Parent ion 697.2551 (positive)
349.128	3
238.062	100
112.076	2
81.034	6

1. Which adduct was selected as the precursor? [2M+H]+
2. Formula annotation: C19H16N4O3
3. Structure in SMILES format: CN(Cc1ccco1)C(=O)Nc1ccc(Oc2cccc(C#N)c2)nc1
4. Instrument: Bruker timsTOF Pro 2
5. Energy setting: 60 eV
6. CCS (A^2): 258.2
